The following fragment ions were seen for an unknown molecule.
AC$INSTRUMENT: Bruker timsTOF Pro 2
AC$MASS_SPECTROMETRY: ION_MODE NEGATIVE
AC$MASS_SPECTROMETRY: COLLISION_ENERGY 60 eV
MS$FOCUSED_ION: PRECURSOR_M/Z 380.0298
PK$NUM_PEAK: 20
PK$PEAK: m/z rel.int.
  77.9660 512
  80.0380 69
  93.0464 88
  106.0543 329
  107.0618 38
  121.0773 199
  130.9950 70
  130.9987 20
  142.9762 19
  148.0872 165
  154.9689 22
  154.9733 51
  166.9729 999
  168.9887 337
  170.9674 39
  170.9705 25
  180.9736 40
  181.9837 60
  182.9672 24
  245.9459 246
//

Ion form [M-H]-; neutral M computed as 380.0298 + 1.0073 = 381.0371.
Mass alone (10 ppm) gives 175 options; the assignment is C16H16ClN3O2S2, error -0.4 ppm, RDBE 10.
The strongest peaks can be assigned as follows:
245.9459 C8H5ClNO2S2-, loss of C8H10N2
168.9887 C8H6ClS-, loss of C8H9N3O2S
166.9729 C8H4ClS-, loss of C8H11N3O2S
106.0543 C6H6N2-, loss of C10H9ClNO2S2
77.9660 NO2S-, loss of C16H15ClN2S
Each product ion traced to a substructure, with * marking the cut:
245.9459 *N(*)S(=O)(=O)c1csc2ccc(Cl)cc12
168.9887 *c1csc2ccc(Cl)cc12
166.9729 *c1csc2ccc(Cl)cc12
106.0543 *CCC(*)c1ncc[nH]1
Answer: C16H16ClN3O2S2, c1cc2scc(S(=O)(=O)N3CCCCC3c3ncc[nH]3)c2cc1Cl
